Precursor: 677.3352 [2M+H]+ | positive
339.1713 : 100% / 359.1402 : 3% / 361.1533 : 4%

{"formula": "C20H22N2O3", "precursor_ion": "C40H45N4O6+", "fragments": "339.1713 C20H23N2O3+", "instrument": "Bruker timsTOF Pro 2", "collision_energy": "20 eV", "ccs": "262.7"}
